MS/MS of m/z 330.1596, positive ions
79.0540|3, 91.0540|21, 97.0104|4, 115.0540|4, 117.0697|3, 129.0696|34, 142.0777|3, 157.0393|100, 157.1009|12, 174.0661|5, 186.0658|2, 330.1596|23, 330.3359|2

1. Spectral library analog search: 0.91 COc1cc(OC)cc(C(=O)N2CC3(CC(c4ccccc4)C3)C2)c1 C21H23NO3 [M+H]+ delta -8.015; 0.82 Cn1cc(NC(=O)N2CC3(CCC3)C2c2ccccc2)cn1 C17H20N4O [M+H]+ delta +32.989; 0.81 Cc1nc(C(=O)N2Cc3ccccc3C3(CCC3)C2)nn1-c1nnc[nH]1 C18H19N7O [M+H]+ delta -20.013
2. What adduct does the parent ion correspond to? [M+H]+
3. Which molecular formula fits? C21H19N3O
4. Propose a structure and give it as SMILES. n1ccnc2cc(C(=O)N3CC4(CC(c5ccccc5)C4)C3)ccc12
5. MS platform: Orbitrap ID-X
6. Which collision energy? NCE 30%
